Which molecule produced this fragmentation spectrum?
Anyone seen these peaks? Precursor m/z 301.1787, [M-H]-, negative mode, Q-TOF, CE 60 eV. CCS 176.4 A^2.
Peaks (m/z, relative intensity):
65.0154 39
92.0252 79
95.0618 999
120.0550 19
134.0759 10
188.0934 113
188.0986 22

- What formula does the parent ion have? C15H21N6O-
- Annotate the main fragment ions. 188.0934 C9H10N5-, 95.0618 C5H7N2-, 92.0252 C4H2N3-, 65.0154 C3HN2-
- Can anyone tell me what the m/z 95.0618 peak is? C5H7N2-
- Identify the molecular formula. C15H22N6O
- Structure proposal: Cc1cc(C)n(-c2cncc(NCCNC(=O)C(C)C)n2)n1
